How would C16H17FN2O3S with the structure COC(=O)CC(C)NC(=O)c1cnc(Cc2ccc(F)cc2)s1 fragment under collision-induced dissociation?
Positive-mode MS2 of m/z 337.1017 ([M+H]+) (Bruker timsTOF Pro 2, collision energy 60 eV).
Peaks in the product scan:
141.0131:0.02
113.0177:0.02
112.0222:0.06
109.0455:0.42 "C7H6F+"
100.0023:0.05
98.0066:1.00
83.0300:0.03
Ion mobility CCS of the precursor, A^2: 183.5
